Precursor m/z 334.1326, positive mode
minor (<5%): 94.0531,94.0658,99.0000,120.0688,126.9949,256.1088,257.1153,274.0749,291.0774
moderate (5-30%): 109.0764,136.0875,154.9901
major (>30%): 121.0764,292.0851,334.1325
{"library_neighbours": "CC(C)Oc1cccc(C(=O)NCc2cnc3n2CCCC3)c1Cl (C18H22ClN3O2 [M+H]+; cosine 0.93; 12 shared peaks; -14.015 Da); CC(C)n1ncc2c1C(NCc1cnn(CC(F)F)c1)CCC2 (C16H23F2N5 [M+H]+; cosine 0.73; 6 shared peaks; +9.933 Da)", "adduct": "[M+H]+", "candidate_formulas": "C9H18F3N5O5 (-2.0 ppm), C16H25Cl2NO2 (-2.7 ppm), C17H20ClN3O2 (+2.8 ppm), C16H20N3O3P (+3.3 ppm), C9H17FN9O2P (+7.9 ppm); 57 CHNOPSFCl formulas within 10 ppm", "formula": "C17H20ClN3O2", "name": "2-chloro-3-(propan-2-yloxy)-N-({5H,6H,7H-pyrrolo[1,2-a]imidazol-3-yl}methyl)benzamide", "smiles": "CC(C)Oc1cccc(C(=O)NCc2cnc3n2CCC3)c1Cl", "instrument": "Bruker timsTOF Pro 2", "collision_energy": "stepped 20/40/60 eV", "ccs": "185.1"}
